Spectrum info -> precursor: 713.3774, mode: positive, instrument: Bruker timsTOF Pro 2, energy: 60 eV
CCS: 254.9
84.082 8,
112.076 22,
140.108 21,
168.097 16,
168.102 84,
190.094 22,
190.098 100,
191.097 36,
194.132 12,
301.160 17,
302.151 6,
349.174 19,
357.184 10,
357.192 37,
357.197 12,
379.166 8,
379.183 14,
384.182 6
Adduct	[2M+H]+
Neutral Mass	356.1848
Formula	C19H24N4O3
Fragments	357.192 C19H25N4O3+, 190.098 C10H12N3O+, 168.102 C9H14NO2+
Diagnostic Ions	84.082 = tetrahydropyridinium (piperidine type)
Groups	amide, benzene ring, piperidine, pyrimidine
Smiles	CCC(=O)N1CCCC(C(=O)N(C)Cc2nc3ccccc3c(=O)[nH]2)C1
Name	N-methyl-N-[(4-oxo-3,4-dihydroquinazolin-2-yl)methyl]-1-propanoylpiperidine-3-carboxamide
